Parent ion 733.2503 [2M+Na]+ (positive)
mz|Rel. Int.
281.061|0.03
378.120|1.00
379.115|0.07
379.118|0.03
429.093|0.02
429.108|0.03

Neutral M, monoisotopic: 355.1314. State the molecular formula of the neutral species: C14H21N5O4S. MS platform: Bruker timsTOF Pro 2. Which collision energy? 20 eV. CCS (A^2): 251.5.
